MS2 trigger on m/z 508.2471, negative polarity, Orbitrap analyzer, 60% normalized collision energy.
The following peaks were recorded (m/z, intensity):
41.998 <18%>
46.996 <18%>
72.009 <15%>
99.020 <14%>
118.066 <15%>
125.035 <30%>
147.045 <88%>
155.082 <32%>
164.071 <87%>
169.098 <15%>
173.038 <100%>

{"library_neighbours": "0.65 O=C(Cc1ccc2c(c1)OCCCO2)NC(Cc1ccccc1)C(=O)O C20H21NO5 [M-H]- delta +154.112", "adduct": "[M-H]-", "neutral_mass": "509.2560", "formula": "C25H39N3O6S", "smiles": "CSCCC(NC(=O)OC(C)(C)C)C(=O)NC(CC(C)C)C(=O)NC(Cc1ccccc1)C(=O)O", "name": "Boc-Met-Leu-Phe-OH"}
